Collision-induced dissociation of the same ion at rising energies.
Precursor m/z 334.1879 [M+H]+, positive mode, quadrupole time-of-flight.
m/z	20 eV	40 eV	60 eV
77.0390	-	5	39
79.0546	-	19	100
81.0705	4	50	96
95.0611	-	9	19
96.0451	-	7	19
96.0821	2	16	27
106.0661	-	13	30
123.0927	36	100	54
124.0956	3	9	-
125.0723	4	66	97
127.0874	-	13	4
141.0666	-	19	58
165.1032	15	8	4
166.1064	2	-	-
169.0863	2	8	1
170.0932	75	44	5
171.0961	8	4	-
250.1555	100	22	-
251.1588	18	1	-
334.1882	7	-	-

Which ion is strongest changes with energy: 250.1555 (C13H20N3O2+) at the low end, 79.0546 (C6H7+) at the high end.
1. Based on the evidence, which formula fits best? C16H23N5O3
2. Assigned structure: Cc1nc(C2(NCc3cc(=O)n(C)c(=O)n3C)CCCCC2)no1
